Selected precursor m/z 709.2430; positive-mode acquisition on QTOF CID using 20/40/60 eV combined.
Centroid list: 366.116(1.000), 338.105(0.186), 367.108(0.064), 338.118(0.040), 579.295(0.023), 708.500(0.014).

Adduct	[2M+Na]+
Neutral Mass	343.1256
Formula	C14H16F3N5O2
Precursor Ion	C28H32F6N10NaO4+
Rdbe	8
